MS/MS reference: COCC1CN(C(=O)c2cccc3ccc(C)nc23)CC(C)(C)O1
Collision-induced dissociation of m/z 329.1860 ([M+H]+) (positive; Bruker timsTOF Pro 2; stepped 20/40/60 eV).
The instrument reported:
DOMINANT (30-100%):
170.0612 [C11H8NO+] 329.1866 [C19H25N2O3+] 115.0553
INTERMEDIATE (5-30%):
142.0659 [C10H8N+] 311.1764 [C19H23N2O2+]
MINOR (0-5%):
188.0716
